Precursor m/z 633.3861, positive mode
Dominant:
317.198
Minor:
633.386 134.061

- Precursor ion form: [2M+H]+
- Which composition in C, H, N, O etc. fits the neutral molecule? C17H24N4O2
- Calculated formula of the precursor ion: C34H49N8O4+
- Top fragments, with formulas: 317.198 C17H25N4O2+
- What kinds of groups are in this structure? amide, urea, piperidine
- What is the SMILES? CC(C)N1C(=O)NC2CN(C(=O)c3cc[nH]c3C3CC3)CCC21
- MS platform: Bruker timsTOF Pro 2
- Energy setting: 20 eV
- Collision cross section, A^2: 242.9
